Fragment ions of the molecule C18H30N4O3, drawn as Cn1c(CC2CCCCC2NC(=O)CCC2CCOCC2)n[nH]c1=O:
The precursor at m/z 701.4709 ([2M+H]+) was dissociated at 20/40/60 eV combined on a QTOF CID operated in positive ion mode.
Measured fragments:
large: 351.240 [C18H31N4O3+] | medium: 194.131 | small: 211.156 [C10H19N4O+]
